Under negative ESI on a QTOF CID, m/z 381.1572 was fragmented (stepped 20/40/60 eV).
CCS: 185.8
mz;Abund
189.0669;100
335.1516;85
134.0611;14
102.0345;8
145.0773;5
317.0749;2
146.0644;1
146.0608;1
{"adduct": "[M+HCOO]-", "neutral_mass": "336.1586", "formula": "C19H20N4O2", "fragments": "335.1516 C19H19N4O2-, 189.0669 C10H9N2O2-, 145.0773 C9H9N2-, 134.0611 C8H8NO-, 102.0345 C7H4N-", "neutral_losses": "CH2O2 (formic acid from the adduct) to 335.1516", "smiles": "C(N)(=O)c1cccc(CCNC(=O)N(C)Cc2cccc(C#N)c2)c1"}
